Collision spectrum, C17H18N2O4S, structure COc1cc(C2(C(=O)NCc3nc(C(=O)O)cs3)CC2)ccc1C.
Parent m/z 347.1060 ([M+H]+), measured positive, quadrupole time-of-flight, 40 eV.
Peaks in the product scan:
- 161.0967: 100
- 105.0702: 44
- 146.0731: 41
- 131.0860: 16
- 91.0547: 9
- 129.0700: 8
- 121.0652: 7
- 133.1016: 7
- 130.0771: 5
- 133.0649: 4
- 128.0621: 4
- 131.0494: 4
Ion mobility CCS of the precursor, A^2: 186.7
